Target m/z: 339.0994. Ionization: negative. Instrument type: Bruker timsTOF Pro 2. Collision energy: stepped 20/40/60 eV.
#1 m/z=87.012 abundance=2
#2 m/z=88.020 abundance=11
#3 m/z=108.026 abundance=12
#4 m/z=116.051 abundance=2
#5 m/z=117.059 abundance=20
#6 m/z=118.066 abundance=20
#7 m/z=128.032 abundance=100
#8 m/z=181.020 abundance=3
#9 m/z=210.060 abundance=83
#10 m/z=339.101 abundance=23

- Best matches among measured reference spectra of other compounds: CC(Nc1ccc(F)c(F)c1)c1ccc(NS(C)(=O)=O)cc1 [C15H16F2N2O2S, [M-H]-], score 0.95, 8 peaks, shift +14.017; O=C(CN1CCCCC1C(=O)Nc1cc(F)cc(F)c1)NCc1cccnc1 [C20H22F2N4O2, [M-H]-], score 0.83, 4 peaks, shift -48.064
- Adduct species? [M-H]-
- What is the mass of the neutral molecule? 340.1057
- Composition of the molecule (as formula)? C16H18F2N2O2S
- Peak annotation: 210.060 C10H12NO2S-, 128.032 C6H4F2N-, 118.066 C8H8N-, 117.059 C8H7N-
- Write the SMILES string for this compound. CCS(=O)(=O)Nc1ccc(C(C)Nc2cc(F)cc(F)c2)cc1
- Which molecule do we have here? N-(4-{1-[(3,5-difluorophenyl)amino]ethyl}phenyl)ethane-1-sulfonamide
